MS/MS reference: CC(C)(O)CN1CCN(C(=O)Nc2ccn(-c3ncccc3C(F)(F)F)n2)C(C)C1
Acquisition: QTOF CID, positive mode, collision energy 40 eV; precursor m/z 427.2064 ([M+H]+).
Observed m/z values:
112.1130:2 140.1318:5 155.1554:32 173.1660:37 235.0433:100 255.0496:39
CCS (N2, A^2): 195.1
